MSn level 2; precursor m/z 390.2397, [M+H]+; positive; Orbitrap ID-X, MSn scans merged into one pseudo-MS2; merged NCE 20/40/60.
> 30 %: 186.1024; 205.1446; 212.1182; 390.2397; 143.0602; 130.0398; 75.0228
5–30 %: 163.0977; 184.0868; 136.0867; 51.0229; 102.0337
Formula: C22H27N7
Groups: benzene ring, piperazine, pyrrolidine, pyrimidine
Smiles: Cc1cc(N2CCN(c3nc4ccccc4nc3C)CC2)nc(N2CCCC2)n1
Name: 2-methyl-3-{4-[6-methyl-2-(pyrrolidin-1-yl)pyrimidin-4-yl]piperazin-1-yl}quinoxaline
